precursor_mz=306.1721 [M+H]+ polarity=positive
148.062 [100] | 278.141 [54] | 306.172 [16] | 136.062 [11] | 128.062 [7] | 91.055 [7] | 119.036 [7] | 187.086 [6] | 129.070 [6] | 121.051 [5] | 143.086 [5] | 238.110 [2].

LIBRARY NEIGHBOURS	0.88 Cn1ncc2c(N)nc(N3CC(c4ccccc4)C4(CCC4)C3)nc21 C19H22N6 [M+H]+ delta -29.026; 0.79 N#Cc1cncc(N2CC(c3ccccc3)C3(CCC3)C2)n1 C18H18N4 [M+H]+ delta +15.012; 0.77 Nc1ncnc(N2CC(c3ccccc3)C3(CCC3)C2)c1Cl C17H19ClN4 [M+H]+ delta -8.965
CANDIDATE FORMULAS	C7H22ClF2N9 (-2.1 ppm), C18H19N5 (+2.5 ppm), C14H24FNO5 (+3.2 ppm), C17H24ClN3 (-3.4 ppm), C9H22F3N5O3 (-8.7 ppm); 18 CHNOPSFCl formulas within 10 ppm
FORMULA	C18H19N5
FRAGMENTS	278.141 C16H16N5+, 148.062 C6H6N5+, 136.062 C5H6N5+
NEUTRAL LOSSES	C2H4 (ethylene) to 278.141
RDBE	12
NAME	6-{8-phenyl-6-azaspiro[3.4]octan-6-yl}-7H-purine
SMILES	c1ccc(C2CN(c3ncnc4nc[nH]c34)CC23CCC3)cc1
INSTRUMENT	Bruker timsTOF Pro 2
COLLISION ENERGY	40 eV
CCS	176.5
